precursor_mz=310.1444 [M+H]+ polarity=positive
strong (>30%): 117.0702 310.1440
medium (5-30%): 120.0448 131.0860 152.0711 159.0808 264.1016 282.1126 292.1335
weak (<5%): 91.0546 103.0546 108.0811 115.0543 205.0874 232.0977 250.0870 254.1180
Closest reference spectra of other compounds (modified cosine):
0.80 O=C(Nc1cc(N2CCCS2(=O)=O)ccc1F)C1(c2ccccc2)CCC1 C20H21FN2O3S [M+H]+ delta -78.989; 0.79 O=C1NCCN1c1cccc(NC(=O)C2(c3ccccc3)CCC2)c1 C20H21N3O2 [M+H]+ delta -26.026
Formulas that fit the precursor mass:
C12H19N7OS (-0.2 ppm), C19H19NO3 (+2.0 ppm), C12H24FN3OS2 (+8.5 ppm); 32 CHNOPSFCl formulas within 10 ppm
Neutral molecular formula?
C19H19NO3
Propose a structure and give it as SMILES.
N(C(=O)C1(c2ccccc2)CCC1)c1ccc(C(=O)OC)cc1
Proposed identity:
methyl 4-(1-phenylcyclobutaneamido)benzoate
Instrument:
Bruker timsTOF Pro 2
Collision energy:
20 eV
Collision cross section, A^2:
177.7
